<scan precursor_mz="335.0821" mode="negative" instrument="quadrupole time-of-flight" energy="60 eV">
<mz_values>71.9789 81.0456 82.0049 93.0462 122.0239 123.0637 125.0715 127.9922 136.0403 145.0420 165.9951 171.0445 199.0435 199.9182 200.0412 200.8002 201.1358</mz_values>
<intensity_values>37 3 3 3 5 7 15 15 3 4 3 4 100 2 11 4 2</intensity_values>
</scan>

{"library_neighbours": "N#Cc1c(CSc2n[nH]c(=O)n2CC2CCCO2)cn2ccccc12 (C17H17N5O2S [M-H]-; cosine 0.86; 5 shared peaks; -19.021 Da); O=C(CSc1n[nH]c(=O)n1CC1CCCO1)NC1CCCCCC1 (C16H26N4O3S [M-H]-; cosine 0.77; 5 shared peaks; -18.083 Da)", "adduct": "[M-H]-", "neutral_mass": "336.0892", "formula": "C14H16N4O4S", "smiles": "O=c1[nH]nc(SCc2ccc([N+](=O)[O-])cc2)n1CC1CCCO1", "name": "3-{[(4-nitrophenyl)methyl]sulfanyl}-4-[(oxolan-2-yl)methyl]-4,5-dihydro-1H-1,2,4-triazol-5-one"}
